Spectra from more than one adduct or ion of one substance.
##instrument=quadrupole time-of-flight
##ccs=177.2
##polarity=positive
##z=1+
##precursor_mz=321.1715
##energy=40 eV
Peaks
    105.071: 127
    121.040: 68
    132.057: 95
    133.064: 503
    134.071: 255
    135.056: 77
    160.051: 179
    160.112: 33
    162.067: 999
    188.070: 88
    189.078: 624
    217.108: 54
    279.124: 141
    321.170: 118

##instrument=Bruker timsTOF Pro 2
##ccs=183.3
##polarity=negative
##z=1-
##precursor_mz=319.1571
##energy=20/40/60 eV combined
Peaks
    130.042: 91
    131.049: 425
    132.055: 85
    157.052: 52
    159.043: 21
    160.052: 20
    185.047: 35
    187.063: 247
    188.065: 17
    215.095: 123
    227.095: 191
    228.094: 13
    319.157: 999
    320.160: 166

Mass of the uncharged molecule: 320.1642 from 321.1715 as [M+H]+; 320.1644 from 319.1571 as [M-H]-.
formula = C19H20N4O
fragments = from the [M+H]+ precursor, 189.078 C9H9N4O+, 162.067 C8H8N3O+, 160.051 C8H6N3O+, 134.071 C7H8N3+, 133.064 C9H9O+
smiles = C=CCN(CCc1ccccc1)C(=O)c1cnc2[nH]c(C)nc2c1
name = 2-methyl-N-(2-phenylethyl)-N-(prop-2-en-1-yl)-3H-imidazo[4,5-b]pyridine-6-carboxamide
